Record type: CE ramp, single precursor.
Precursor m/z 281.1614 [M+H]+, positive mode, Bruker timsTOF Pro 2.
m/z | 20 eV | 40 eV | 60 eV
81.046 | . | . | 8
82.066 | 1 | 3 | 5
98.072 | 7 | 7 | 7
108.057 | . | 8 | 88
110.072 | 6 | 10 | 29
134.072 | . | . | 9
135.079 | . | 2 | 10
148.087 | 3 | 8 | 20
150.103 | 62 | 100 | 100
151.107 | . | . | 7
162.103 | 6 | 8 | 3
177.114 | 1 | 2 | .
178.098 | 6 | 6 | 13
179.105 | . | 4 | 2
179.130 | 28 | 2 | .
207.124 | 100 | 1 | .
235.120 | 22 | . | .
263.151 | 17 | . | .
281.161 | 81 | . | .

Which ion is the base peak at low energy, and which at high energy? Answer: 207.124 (C10H15N4O+) and 150.103 (C8H12N3+), respectively.
1. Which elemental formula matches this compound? C13H20N4O3
2. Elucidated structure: CCOCC(=O)NC1CCCN(c2ccn(C)n2)C1=O
